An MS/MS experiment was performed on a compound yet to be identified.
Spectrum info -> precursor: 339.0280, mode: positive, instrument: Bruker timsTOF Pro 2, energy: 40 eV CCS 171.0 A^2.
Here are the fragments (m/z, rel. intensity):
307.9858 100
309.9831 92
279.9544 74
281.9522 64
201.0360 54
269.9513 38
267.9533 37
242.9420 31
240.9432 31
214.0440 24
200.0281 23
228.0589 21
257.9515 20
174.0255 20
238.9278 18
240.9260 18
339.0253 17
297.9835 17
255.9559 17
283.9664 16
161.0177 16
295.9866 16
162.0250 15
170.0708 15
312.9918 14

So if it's [M+H]+, the molecule itself is 339.0280 - 1.0073 = 338.0207 Da.
The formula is C13H15BrN4S (+1.9 ppm, RDBE 8).
Key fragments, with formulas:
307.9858 C12H11BrN3S+, loss of methylamine (CH5N)
279.9544 C10H7BrN3S+, loss of C3H9N
267.9533 C9H7BrN3S+, loss of C4H9N
240.9432 C8H6BrN2S+, loss of C5H10N2
228.0589 C12H10N3S+, loss of CH6BrN
214.0440 C11H8N3S+, loss of C2H8BrN
201.0360 C10H7N3S+, loss of C3H9BrN
200.0281 C10H6N3S+, loss of C3H10BrN
174.0255 C9H6N2S+, loss of C4H10BrN2
Interpreted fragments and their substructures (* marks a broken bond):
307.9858 *C1CCN(c2ccc(-c3ccc(Br)s3)nn2)C1
240.9432 *c1ccc(-c2ccc(Br)s2)nn1
228.0589 *c1ccc(-c2ccc(N3CCC(*)C3)nn2)s1
We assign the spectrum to 1-[6-(5-bromothiophen-2-yl)pyridazin-3-yl]-N-methylpyrrolidin-3-amine, formula C13H15BrN4S, SMILES CNC1CCN(c2ccc(-c3ccc(Br)s3)nn2)C1.
The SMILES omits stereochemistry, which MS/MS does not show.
